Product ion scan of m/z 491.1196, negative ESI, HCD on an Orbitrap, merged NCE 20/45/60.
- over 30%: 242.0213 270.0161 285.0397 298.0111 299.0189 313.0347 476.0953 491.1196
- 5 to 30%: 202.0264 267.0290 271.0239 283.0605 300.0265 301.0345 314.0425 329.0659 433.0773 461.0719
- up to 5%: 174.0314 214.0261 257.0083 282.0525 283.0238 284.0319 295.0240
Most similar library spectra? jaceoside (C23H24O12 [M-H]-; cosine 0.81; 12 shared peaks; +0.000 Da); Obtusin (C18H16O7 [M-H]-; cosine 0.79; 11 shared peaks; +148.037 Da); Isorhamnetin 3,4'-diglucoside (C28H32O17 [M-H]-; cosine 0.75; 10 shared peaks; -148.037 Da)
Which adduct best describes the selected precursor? [M-H]-
Formula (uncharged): C23H24O12
Precursor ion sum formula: C23H23O12-
Label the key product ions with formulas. 476.0953 C22H20O12-; 461.0719 C21H17O12-; 329.0659 C17H13O7-; 314.0425 C16H10O7-; 313.0347 C16H9O7-; 300.0265 C15H8O7-; 285.0397 C15H9O6-; 202.0264 C11H6O4-
Which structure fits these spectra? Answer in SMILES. O=C1c2cc(OC3OC(CO)C(O)C(O)C3O)c(OC)c(O)c2C(=O)c2c1cc(C)c(O)c2OC
Compound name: 3-(beta-D-Glucopyranosyloxy)-1,7-dihydroxy-2,8-dimethoxy-6-methyl-9,10-anthracenedione
Dominant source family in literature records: Fabaceae
